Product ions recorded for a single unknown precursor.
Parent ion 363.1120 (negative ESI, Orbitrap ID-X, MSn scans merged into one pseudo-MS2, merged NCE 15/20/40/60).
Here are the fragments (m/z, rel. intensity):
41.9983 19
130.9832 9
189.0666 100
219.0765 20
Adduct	[M+Cl]-
Precursor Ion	C18H20ClN2O4-
Formula	C18H20N2O4
Smiles	O=C(NC(CO)C(=O)NCc1ccccc1)OCc1ccccc1
